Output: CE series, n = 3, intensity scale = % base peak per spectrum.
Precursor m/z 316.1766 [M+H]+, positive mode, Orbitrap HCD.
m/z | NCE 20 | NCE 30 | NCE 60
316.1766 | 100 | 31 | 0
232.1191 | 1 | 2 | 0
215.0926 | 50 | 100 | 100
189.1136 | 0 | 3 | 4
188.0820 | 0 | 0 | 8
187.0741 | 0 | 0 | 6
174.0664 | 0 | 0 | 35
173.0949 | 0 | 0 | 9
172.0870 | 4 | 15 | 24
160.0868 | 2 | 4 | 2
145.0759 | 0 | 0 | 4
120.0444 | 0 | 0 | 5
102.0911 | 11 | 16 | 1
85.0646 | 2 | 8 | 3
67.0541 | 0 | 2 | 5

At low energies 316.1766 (C16H22N5O2+) dominates the spectrum; 215.0926 (C11H11N4O+) does so at high energies.
FRAGMENTS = 215.0926 C11H11N4O+; 174.0664 C9H8N3O+; 172.0870 C10H10N3+; 102.0911 C5H12NO+
FORMULA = C16H21N5O2
SMILES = c1(CNC(=O)NC2CCOCC2)ccc(-c2ccnn2C)nc1
